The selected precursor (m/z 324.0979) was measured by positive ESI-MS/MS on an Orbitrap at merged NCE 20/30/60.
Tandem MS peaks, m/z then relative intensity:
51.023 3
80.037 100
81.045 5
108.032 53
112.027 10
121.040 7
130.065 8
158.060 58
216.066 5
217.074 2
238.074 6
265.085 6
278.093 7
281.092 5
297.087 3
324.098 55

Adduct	[M+H]+
Formula	C17H13N3O4
Smiles	c1ccc2c(OCC(=O)O)ccc(NC(=O)c3ccnnc3)c2c1
